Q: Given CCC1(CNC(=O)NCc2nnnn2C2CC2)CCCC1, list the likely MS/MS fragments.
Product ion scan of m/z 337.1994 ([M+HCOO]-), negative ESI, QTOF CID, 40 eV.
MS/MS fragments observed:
81.045	851
98.047	999
181.134	847
248.176	96
251.163	68
291.193	51
Collision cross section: 180.7
